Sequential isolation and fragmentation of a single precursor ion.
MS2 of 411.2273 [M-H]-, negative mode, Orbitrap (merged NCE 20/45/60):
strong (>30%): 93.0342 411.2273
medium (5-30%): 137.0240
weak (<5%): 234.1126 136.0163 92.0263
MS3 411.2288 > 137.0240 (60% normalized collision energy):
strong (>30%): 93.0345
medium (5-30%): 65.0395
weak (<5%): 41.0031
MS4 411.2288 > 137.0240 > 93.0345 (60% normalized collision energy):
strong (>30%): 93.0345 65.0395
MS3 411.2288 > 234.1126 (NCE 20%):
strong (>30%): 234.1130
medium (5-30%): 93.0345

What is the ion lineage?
C24H31N2O4- -(C17H26N2O)-> C7H5O3- -(CO2)-> C6H5O-
C24H31N2O4- -(C11H15NO)-> C13H16NO3-
FORMULA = C24H32N2O4
CLASS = Benzenoids > Benzene and substituted derivatives > Benzoic acids and derivatives
SMILES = O=C(NC1CCC(Oc2ccc(C(=O)O)cc2)CC1)NC12CC3CC(CC(C3)C1)C2
NAME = trans-AUCB
